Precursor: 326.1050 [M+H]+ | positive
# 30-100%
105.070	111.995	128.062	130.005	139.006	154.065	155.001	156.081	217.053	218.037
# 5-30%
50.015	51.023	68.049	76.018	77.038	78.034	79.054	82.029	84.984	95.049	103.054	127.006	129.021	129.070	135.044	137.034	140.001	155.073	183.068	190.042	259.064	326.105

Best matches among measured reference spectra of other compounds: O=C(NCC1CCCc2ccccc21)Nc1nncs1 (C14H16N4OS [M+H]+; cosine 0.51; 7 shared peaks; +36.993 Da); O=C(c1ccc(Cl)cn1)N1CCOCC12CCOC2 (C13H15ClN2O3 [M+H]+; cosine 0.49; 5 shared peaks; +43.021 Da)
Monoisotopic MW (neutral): 325.0982
Elemental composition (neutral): C18H16ClN3O
Characteristic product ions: 77.038 = phenyl
In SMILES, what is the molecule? O=C(CC(c1ccccc1)n1cccc1)Nc1ccc(Cl)nc1
Identify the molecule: EiM08-39230
Instrument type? Orbitrap ID-X, MSn scans merged into one pseudo-MS2
Energy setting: NCE 20/30/40/60 merged
